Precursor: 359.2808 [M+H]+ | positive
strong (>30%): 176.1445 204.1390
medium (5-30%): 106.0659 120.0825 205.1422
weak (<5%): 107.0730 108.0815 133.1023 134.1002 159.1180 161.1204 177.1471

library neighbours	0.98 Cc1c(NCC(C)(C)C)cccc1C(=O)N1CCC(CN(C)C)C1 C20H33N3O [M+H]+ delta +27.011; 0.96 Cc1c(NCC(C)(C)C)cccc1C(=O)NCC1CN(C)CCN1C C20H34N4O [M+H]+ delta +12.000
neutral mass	358.2733
candidate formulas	C21H34N4O (+0.7 ppm), C11H32F2N10O (+1.8 ppm), C21H42S2 (+2.0 ppm), C18H35FN4O2 (-2.5 ppm), C18H38N4OS (-8.7 ppm); 11 CHNOPSFCl formulas within 10 ppm
formula	C21H34N4O
precursor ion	C21H35N4O+
smiles	c1(C(=O)N2CCN(C3CCNC3)CC2)cccc(NCC(C)(C)C)c1C
instrument	Bruker timsTOF Pro 2
collision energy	40 eV
ccs	204.3
